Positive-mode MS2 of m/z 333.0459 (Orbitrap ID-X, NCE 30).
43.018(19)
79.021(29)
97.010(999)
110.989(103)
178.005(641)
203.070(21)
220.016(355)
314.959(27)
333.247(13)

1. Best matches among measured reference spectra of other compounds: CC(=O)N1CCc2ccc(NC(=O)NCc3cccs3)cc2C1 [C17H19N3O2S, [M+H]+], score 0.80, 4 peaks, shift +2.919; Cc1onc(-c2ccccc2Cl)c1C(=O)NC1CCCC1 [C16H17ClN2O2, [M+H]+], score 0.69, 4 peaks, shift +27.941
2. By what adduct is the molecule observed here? [M+H]+
3. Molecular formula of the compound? C16H13ClN2O2S
4. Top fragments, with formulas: 220.016 C11H7ClNO2+, 178.005 C9H5ClNO+, 97.010 C5H5S+
5. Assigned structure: c1(Cl)ccccc1-c1noc(C)c1C(=O)NCc1ccsc1
